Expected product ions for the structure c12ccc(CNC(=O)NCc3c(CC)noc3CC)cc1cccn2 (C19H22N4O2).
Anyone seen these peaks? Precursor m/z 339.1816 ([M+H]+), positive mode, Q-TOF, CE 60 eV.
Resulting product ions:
# HIGH (30-100%)
143.074,185.072
# MID (5-30%)
142.066,157.077,130.066
# LOW (0-5%)
115.055,159.092,129.058,141.058
CCS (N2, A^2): 175.2
